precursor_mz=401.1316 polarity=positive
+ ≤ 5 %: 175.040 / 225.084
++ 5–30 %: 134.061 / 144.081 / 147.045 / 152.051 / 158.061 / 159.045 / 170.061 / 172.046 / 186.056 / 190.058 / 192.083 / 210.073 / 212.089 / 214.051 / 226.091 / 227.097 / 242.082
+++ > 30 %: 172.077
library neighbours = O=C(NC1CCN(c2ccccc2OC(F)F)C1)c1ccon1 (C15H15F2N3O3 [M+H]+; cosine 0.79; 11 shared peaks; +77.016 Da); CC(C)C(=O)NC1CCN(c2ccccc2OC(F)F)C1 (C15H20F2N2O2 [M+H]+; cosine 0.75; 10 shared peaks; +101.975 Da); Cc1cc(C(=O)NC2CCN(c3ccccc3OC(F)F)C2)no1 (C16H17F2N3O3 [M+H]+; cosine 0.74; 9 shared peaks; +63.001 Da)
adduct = [M+H]+
formula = C21H18F2N2O4
precursor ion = C21H19F2N2O4+
fragments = 225.084 C11H11F2N2O+, 212.089 C11H12F2NO+, 210.073 C11H10F2NO+, 144.081 C10H10N+
smiles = O=C(NC1CCN(c2ccccc2OC(F)F)C1)c1cc(=O)c2ccccc2o1
name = N-{1-[2-(difluoromethoxy)phenyl]pyrrolidin-3-yl}-4-oxo-4H-chromene-2-carboxamide
instrument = Bruker timsTOF Pro 2
collision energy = 40 eV
ccs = 193.8
